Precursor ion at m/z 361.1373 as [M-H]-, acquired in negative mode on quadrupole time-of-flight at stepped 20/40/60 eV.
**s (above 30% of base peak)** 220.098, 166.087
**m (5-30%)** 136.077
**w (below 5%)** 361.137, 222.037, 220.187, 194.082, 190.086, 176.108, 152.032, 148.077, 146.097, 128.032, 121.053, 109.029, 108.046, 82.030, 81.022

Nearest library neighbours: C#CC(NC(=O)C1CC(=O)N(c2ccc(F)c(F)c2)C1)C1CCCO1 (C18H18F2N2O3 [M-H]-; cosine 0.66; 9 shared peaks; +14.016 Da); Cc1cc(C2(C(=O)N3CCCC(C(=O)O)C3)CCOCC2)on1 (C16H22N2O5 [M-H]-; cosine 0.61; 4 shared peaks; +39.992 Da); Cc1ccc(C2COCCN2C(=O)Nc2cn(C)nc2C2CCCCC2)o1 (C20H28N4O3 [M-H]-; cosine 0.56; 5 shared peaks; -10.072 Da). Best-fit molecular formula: C19H20F2N2O3. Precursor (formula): C19H19F2N2O3-. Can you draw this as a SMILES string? C#CC(NC(=O)C1CC(=O)N(c2ccc(F)c(F)c2)C1)C1CCOCC1.
